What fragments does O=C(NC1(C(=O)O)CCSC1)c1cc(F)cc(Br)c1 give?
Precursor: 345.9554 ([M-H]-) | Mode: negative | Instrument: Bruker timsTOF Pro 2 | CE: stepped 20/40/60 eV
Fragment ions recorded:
{"peakList": {"78.9196": [41.5, "Br-"],"172.9405": [7.2, "C6H3BrF-"],"214.9510": 3.9,"255.9779": [100.0, "C10H8BrFNO-"],"301.9651": [6.0, "C11H10BrFNOS-"],"345.9555": [13.1, "C12H10BrFNO3S-"]}}
CCS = 168.0
